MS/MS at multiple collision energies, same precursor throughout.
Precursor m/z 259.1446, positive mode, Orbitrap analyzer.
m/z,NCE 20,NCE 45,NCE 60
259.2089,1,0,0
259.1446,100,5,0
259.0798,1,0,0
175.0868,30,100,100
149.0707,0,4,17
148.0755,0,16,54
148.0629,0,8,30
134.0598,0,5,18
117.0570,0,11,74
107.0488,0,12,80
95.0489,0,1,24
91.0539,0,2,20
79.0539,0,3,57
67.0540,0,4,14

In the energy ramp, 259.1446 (C15H19N2O2+) starts as the base peak and 175.0868 (C10H11N2O+) ends as it.
1. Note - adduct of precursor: [M+H]+
2. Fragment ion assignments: 175.0868 C10H11N2O+; 149.0707 C8H9N2O+; 148.0629 C8H8N2O+; 134.0598 C8H8NO+; 107.0488 C7H7O+; 95.0489 C6H7O+; 91.0539 C7H7+; 79.0539 C6H7+
3. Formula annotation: C15H18N2O2
4. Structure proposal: C1OCCN(c2nc3cccc(C)c3o2)CC12CC2
